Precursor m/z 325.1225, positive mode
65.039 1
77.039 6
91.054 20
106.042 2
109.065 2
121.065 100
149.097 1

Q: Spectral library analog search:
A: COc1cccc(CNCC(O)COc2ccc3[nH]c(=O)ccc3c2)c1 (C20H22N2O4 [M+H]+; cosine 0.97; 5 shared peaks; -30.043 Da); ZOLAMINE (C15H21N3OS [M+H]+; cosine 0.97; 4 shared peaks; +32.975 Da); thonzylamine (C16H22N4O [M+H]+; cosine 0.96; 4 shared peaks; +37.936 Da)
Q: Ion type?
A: [M+H]+
Q: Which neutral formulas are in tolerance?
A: C15H20N2O4S (+2.6 ppm), C9H21N6O3PS (+5.8 ppm), C17H18F2O4 (-6.5 ppm); 60 CHNOPSFCl formulas within 10 ppm
Q: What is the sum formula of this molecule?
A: C15H20N2O4S
Q: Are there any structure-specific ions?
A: 91.054 = benzyl/tropylium; 77.039 = phenyl
Q: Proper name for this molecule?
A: 5-{1-[(3-methoxyphenyl)methanesulfonyl]ethyl}-3-propyl-1,2,4-oxadiazole
Q: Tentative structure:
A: CCCc1noc(C(C)S(=O)(=O)Cc2cccc(OC)c2)n1
Q: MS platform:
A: Bruker timsTOF Pro 2
Q: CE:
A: 40 eV
Q: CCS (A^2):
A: 165.7
